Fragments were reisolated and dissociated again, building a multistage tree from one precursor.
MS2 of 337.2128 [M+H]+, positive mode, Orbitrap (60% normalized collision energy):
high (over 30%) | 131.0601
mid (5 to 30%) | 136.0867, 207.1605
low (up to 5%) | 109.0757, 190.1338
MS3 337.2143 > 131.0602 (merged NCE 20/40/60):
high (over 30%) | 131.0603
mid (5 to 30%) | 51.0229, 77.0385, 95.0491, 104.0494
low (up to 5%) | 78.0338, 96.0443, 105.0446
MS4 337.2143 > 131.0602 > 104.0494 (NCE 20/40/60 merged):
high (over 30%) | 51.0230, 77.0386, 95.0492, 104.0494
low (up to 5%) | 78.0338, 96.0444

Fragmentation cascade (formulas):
C19H25N6+ -(C11H18N4)-> C8H7N2+ -(CHN)-> C7H6N+
FORMULA	C19H24N6
SMILES	CCc1cc(N2CCC(NCc3ccc4nc[nH]c4c3)CC2)ncn1
